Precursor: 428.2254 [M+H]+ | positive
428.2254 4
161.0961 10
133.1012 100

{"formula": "C25H33NO3S", "rdbe": "10", "smiles": "C(c1ccc(C(C)C)cc1)N(C(=O)c1ccc(C(C)(C)C)cc1)C1CCS(=O)(=O)C1", "name": "4-tert-butyl-N-(1,1-dioxidotetrahydrothiophen-3-yl)-N-[4-(propan-2-yl)benzyl]benzamide", "instrument": "Orbitrap ID-X", "collision_energy": "15% (normalized)"}
